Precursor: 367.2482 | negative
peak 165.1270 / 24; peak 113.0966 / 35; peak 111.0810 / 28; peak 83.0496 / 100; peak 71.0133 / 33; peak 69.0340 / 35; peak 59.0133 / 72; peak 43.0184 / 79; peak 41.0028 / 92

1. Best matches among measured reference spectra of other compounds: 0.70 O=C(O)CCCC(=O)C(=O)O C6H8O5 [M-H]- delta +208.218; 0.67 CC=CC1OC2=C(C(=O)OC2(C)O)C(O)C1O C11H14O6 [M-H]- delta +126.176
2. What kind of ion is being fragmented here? [M-H]-
3. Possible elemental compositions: C22H37FOS (+1.5 ppm), C21H36O5 (-2.2 ppm), C22H40S2 (-4.5 ppm), C25H36S (+4.6 ppm), C12H30F2N10O (-4.7 ppm); 13 CHNOPSFCl formulas within 5 ppm
4. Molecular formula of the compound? C21H36O5
5. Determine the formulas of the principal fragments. 83.0496 C5H7O-; 43.0184 C2H3O-; 41.0028 C2HO-
6. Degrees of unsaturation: 4
7. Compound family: Lipids and lipid-like molecules > Fatty Acyls > Eicosanoids
8. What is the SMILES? CCCCCC(C)(O)C=CC1C(O)CC(O)C1CC=CCCCC(=O)O
9. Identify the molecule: Carboprost
10. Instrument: Orbitrap ID-X
11. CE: 60% (normalized)
